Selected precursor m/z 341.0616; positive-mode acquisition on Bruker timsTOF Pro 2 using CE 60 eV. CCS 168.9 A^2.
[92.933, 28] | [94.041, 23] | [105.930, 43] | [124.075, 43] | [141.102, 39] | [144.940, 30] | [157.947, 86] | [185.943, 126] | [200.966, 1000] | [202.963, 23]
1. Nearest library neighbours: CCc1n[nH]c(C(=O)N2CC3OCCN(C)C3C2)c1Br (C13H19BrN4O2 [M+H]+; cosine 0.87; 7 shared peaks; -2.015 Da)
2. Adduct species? [M+H]+
3. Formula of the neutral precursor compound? C13H17BrN4O2
4. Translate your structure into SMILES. CCc1n[nH]c(C(=O)N2CCCC3C(=O)NCC32)c1Br
